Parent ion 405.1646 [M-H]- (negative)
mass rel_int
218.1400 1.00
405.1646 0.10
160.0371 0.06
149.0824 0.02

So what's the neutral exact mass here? 406.1729. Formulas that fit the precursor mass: C19H29F2O5P (-0.5 ppm), C19H21F3N6O (-2.5 ppm), C11H23ClF4N10 (-3.2 ppm), C14H33ClFN4O2PS (-3.8 ppm), C17H23FN8OS (+4.7 ppm); 66 CHNOPSFCl formulas within 5 ppm. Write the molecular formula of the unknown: C19H21F3N6O. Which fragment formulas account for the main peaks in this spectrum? 218.1400 C11H16N5-, 160.0371 C7H5F3N-. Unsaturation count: 11. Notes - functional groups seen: urea, benzene ring, piperazine, trifluoromethyl. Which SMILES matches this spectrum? CC1CN=C2C=C(N3CCN(C(=O)Nc4ccc(C(F)(F)F)cc4)CC3)N=CN21. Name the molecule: 4-{3-METHYL-2H,3H-IMIDAZO[1,2-C]PYRIMIDIN-7-YL}-N-[4-(TRIFLUOROMETHYL)PHENYL]PIPERAZINE-1-CARBOXAMIDE. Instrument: Orbitrap ID-X. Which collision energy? NCE 30.
